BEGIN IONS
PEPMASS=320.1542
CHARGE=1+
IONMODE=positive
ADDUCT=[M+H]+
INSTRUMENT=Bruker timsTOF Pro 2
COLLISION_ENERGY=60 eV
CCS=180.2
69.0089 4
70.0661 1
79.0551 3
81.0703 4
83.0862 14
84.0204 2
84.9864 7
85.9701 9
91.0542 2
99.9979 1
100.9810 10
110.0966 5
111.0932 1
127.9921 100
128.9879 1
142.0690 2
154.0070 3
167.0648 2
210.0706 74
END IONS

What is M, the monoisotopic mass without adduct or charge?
319.1467
Assign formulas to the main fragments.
210.0706 C9H12N3OS+, 127.9921 C3H2N3OS+, 84.9864 C2HN2S+, 83.0862 C6H11+, 81.0703 C6H9+
What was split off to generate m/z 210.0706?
C6H10N2
Identify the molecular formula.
C15H21N5OS
Structure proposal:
C1CCCCC1c1nnc(NC(=O)N(CCC#N)C2CC2)s1
